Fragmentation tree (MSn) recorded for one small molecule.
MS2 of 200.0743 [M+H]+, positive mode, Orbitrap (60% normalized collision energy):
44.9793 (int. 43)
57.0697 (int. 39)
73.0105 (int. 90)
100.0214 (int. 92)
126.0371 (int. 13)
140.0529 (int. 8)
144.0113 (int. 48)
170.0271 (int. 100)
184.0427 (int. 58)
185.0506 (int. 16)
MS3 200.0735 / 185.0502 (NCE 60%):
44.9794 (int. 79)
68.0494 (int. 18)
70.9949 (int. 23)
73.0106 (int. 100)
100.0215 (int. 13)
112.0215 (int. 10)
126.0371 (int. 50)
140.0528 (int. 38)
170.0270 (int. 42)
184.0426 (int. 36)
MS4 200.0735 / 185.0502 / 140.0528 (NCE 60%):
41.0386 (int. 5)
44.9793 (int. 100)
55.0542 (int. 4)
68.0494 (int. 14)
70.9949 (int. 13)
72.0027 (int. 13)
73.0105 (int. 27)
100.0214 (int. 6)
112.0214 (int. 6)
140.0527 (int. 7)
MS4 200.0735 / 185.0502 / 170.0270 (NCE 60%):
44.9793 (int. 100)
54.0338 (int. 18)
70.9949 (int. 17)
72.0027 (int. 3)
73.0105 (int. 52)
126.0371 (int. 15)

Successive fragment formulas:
C9H14NO2S+, minus CH3 gives C8H11NO2S+, minus CHO2 gives C7H10NS+
C9H14NO2S+, minus CH3 gives C8H11NO2S+, minus CH3 gives C7H8NO2S+
Q: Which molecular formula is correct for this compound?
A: C9H13NO2S
Q: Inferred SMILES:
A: Cc1nc(C(C)(C)C)sc1C(=O)O
